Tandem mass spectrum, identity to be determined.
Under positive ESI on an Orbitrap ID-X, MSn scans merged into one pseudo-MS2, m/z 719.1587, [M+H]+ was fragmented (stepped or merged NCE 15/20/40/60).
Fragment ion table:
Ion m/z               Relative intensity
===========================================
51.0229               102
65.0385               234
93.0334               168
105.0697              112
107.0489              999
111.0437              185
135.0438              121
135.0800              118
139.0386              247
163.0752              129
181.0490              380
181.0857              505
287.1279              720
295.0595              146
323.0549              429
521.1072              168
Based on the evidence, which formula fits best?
C36H30O16
Give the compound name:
Salvianolic acid B
Molecular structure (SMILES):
O=C(C=Cc1ccc(O)c2c1C(C(=O)OC(Cc1ccc(O)c(O)c1)C(=O)O)C(c1ccc(O)c(O)c1)O2)OC(Cc1ccc(O)c(O)c1)C(=O)O
